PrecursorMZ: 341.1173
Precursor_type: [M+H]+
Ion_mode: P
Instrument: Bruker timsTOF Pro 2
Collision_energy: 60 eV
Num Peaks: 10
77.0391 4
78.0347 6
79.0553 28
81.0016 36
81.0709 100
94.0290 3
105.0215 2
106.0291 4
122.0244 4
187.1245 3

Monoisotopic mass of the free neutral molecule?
340.1093
Looking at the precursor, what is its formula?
C15H21N2O5S+
What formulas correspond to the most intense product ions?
81.0709 C6H9+, 81.0016 CH5O2S+, 79.0553 C6H7+
State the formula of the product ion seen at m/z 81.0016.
CH5O2S+
The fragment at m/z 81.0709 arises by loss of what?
C9H12N2O5S
Based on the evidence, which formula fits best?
C15H20N2O5S
Unsaturation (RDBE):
7
Functional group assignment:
carboxylic acid, amide, pyridine
Assigned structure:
CN(C(=O)c1ccc(C(=O)O)nc1)C1CCCCC1S(C)(=O)=O
